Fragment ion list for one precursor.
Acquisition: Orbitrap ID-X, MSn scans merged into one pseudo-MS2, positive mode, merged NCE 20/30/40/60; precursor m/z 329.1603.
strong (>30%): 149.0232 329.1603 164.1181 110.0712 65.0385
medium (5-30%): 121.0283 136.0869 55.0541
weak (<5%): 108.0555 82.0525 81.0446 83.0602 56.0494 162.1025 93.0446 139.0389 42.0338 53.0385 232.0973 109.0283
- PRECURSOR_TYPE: [M+H]+
- Neutral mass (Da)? 328.1535
- Formula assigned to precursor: C17H21N4O3+
- For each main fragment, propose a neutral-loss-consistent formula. 164.1181 C9H14N3+, 149.0232 C8H5O3+, 121.0283 C7H5O2+, 110.0712 C5H8N3+, 65.0385 C5H5+
- Calculated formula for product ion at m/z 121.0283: C7H5O2+
- What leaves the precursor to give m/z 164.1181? C8H7NO3
- Best-fit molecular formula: C17H20N4O3
- RDB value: 10
- Which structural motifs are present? amide; benzene ring; piperidine; pyrazole
- Structure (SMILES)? Cc1cc(N2CCC(NC(=O)c3ccc4c(c3)OCO4)CC2)n[nH]1
